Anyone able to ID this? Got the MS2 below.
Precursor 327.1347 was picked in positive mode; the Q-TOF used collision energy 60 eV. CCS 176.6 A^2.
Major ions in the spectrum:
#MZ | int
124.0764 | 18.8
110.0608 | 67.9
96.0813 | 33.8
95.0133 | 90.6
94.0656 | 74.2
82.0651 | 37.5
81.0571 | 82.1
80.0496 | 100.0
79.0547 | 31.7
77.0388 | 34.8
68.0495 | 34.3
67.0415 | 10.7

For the [M+H]+ case the neutral comes to 327.1347 - 1.0073 = 326.1274 Da.
Candidate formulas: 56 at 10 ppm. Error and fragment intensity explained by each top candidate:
C11H18N8O2S +0.2 ppm, 100%
C15H19FN2O5 -1.2 ppm, 100%
C18H18N2O4 +2.4 ppm, 100%
Result: C18H18N2O4 (+2.4 ppm, RDBE 11). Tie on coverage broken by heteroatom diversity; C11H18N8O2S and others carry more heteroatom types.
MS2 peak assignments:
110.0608 C6H8NO+, loss of C12H11NO3
95.0133 C5H3O2+, loss of C13H16N2O2
94.0656 C6H8N+, loss of C12H11NO4
81.0571 C5H7N+, loss of C13H12NO4
80.0496 C5H6N+, loss of C13H13NO4
Substructures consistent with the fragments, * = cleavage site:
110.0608 *c1ncc(C(C)C)o1
95.0133 *C(=O)c1ccco1
94.0656 *Nc1cccc(*)c1
Pretty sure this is N-(3-{[5-(propan-2-yl)-1,3-oxazol-2-yl]methoxy}phenyl)furan-2-carboxamide, C18H18N2O4, SMILES CC(C)c1cnc(COc2cccc(NC(=O)c3ccco3)c2)o1.
